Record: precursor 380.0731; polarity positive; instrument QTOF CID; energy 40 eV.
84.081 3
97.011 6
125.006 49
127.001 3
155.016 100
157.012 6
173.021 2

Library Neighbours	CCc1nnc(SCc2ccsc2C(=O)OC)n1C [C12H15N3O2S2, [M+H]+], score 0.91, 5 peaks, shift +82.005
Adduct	[M+H]+
Formula	C18H18ClNO4S
Smiles	COCc1csc(C(=O)N2CC(C(=O)O)C(c3ccc(Cl)cc3)C2)c1
Name	(3S,4R)-4-(4-chlorophenyl)-1-[4-(methoxymethyl)thiophene-2-carbonyl]pyrrolidine-3-carboxylic acid
